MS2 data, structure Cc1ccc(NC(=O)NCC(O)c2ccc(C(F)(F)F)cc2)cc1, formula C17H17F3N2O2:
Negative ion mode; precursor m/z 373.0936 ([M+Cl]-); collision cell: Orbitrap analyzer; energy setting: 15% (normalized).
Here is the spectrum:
m/e, norm. int., assignment
163.9658, 21, 
230.0422, 205, 
328.9904, 53, 
337.1157, 245, C17H16F3N2O2-
373.0925, 999, 
